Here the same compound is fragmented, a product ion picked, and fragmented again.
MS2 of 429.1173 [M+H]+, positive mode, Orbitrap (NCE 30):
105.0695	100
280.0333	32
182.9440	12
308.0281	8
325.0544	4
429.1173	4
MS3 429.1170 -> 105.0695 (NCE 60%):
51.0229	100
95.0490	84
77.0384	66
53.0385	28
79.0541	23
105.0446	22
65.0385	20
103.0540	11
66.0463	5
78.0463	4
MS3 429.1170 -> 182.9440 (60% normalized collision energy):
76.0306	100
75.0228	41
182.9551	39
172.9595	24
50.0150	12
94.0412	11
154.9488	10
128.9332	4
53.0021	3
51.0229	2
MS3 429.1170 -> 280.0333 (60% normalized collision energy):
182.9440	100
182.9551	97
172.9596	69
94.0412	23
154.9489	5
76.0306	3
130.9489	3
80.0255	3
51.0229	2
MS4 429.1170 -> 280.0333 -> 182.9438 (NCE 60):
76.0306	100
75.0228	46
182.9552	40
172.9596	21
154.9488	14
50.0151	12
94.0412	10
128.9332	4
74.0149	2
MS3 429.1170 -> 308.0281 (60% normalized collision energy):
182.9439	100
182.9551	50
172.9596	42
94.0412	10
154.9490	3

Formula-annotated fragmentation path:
C22H26BrN2O2+ -(C14H17BrN2O2)-> C8H9+
C22H26BrN2O2+ -(C15H22N2O)-> C7H4BrO+
C22H26BrN2O2+ -(C9H11NO)-> C13H15BrNO+ -(C6H11N)-> C7H4BrO+
C22H26BrN2O2+ -(C8H11N)-> C14H15BrNO2+
Question: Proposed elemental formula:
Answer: C22H25BrN2O2
Question: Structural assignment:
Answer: Cc1ccc(CNC(=O)C2(C)CCCN(C(=O)c3cccc(Br)c3)C2)cc1
